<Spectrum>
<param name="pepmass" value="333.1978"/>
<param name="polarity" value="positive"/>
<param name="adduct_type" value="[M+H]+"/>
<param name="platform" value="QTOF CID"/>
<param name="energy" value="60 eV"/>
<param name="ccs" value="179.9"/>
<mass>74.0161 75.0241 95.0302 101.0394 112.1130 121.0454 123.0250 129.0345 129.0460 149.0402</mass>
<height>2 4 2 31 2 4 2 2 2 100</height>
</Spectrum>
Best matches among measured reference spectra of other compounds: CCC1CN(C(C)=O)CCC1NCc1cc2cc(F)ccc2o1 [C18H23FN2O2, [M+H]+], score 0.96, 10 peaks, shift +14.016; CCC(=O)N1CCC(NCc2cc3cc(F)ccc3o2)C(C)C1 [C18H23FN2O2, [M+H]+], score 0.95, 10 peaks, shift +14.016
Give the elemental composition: C19H25FN2O2
SMILES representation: CCC1CN(C(=O)CC)CCC1NCc1cc2cc(F)ccc2o1
Molecule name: 1-(3-ethyl-4-{[(5-fluoro-1-benzofuran-2-yl)methyl]amino}piperidin-1-yl)propan-1-one
